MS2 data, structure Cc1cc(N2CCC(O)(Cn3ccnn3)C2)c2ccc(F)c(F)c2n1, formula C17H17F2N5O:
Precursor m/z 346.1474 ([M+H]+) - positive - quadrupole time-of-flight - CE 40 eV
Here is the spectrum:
179.0545 5 C10H7F2N+
180.0619 4 C10H8F2N+
193.0703 14
205.0580 4 C11H7F2N2+
207.0737 55 C11H9F2N2+
219.0731 10 C12H9F2N2+
220.0798 6 C12H10F2N2+
221.0889 20 C12H11F2N2+
261.1205 100 C15H15F2N2+
263.0986 7 C14H13F2N2O+
277.1151 50 C15H15F2N2O+
